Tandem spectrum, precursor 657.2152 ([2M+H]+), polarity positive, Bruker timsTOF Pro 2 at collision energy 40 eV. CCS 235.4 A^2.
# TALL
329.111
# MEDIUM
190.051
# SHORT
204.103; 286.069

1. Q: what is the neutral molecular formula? C15H15F3N2O3
2. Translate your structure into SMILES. C=CCN(CC(F)(F)F)C(=O)c1ccc2c(c1)C(=O)NCCO2
3. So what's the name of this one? 5-oxo-N-(prop-2-en-1-yl)-N-(2,2,2-trifluoroethyl)-2,3,4,5-tetrahydro-1,4-benzoxazepine-7-carboxamide
